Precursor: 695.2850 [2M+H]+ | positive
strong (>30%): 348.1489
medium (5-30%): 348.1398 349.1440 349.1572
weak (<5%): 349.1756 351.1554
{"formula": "C19H17N5O2", "instrument": "Bruker timsTOF Pro 2", "collision_energy": "20 eV", "ccs": "278.2"}
